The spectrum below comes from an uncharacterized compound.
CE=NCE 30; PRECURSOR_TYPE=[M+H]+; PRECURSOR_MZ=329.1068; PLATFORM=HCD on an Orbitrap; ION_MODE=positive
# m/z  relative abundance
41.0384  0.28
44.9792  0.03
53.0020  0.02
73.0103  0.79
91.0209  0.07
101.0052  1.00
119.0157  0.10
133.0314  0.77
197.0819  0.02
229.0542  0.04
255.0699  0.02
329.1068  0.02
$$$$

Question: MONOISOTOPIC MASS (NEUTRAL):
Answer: 328.0994
Question: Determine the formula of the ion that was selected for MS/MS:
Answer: C16H17N4O2S+
Question: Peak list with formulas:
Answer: 133.0314 C5H9O2S+, 119.0157 C4H7O2S+, 101.0052 C4H5OS+, 73.0103 C3H5S+, 41.0384 C3H5+
Question: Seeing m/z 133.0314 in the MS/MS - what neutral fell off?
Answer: C11H8N4
Question: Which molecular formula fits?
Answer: C16H16N4O2S
Question: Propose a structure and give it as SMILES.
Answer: n1c(SC(C)CC(=O)OC)ccc2nnc(-c3ccccc3)n12
